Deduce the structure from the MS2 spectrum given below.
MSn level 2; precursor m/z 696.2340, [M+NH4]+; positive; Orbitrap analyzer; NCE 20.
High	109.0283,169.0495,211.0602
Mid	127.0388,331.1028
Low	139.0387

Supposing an [M+NH4]+ ion, M works out to 696.2340 - 18.0338 = 678.2002 Da.
637 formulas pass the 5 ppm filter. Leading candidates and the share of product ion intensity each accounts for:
C24H33F6N6O8P 0.0 ppm, 100%
C29H37Cl2N8O5P 0.0 ppm, 100%
C26H34N10O8S2 -0.1 ppm, 100%
C33H31F5N2O8 +0.2 ppm, 100%
C28H38O19 -0.8 ppm, 100%
Fragment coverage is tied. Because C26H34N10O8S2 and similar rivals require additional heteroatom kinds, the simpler C28H38O19 is chosen (-0.8 ppm; RDBE 10).
Formulas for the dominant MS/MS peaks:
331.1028 C14H19O9+, loss of C14H23NO10
211.0602 C10H11O5+, loss of C18H31NO14
169.0495 C8H9O4+, loss of C20H33NO15
139.0387 C7H7O3+, loss of C21H35NO16
127.0388 C6H7O3+, loss of C22H35NO16
109.0283 C6H5O2+, loss of C22H37NO17
Which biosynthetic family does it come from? Carbohydrates; Saccharides; Disaccharides
The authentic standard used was Sucrose octaacetate, C28H38O19, SMILES CC(=O)OCC1OC(OC2(COC(C)=O)OC(COC(C)=O)C(OC(C)=O)C2OC(C)=O)C(OC(C)=O)C(OC(C)=O)C1OC(C)=O.
